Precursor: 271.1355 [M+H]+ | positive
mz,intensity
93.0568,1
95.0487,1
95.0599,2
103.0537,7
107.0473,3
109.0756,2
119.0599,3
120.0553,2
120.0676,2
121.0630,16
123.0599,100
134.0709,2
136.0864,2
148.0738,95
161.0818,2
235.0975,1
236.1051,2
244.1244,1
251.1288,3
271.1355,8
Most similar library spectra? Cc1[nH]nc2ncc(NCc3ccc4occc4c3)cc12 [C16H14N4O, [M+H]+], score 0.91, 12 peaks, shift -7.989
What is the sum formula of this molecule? C15H15FN4
How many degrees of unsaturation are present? 10
Which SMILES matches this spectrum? Cc1ccc(F)c(CNc2cnc3n[nH]c(C)c3c2)c1
Which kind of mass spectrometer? Orbitrap ID-X
Collision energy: NCE 45%
